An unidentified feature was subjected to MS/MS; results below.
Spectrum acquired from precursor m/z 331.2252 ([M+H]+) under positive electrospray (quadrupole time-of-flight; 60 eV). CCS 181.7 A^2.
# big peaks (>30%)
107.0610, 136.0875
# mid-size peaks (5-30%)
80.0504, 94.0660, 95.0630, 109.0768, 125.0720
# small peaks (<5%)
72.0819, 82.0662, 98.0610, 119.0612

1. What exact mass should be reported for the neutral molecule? 330.2168
2. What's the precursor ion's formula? C17H27N6O+
3. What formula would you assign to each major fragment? 136.0875 C7H10N3+; 125.0720 C6H9N2O+; 107.0610 C6H7N2+
4. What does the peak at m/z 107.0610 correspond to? C6H7N2+
5. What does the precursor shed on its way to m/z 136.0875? C10H17N3O
6. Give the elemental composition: C17H26N6O
7. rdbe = 8
8. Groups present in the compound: tertiary amine, morpholine, pyrazole, pyrimidine
9. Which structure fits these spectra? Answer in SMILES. CCN1CCOC(CNc2ncc(C)c(C)n2)C1c1cnn(C)c1
